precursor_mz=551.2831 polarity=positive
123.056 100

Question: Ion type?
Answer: [2M+H]+
Question: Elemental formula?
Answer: C13H17N5O2
Question: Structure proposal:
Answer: Cc1cn(C)nc1C(=O)N(C)Cc1noc(C2CC2)n1
Question: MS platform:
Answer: Bruker timsTOF Pro 2
Question: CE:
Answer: 60 eV
Question: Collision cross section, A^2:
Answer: 230.2
